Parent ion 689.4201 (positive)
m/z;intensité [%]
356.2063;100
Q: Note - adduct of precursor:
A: [2M+Na]+
Q: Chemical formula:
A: C17H27N5O2
Q: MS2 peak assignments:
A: 356.2063 C17H27N5NaO2+
Q: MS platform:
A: Bruker timsTOF Pro 2
Q: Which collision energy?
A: 40 eV
Q: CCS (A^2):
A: 281.5
